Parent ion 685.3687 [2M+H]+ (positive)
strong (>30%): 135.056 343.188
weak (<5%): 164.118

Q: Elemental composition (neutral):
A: C17H22N6O2
Q: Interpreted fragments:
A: 343.188 C17H23N6O2+; 135.056 C7H7N2O+
Q: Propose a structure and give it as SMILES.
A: CCn1nccc1N1CCCC(NC(=O)c2ccc(NC)nc2)C1=O
Q: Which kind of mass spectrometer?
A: Bruker timsTOF Pro 2
Q: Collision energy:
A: 40 eV
Q: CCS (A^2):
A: 257.9
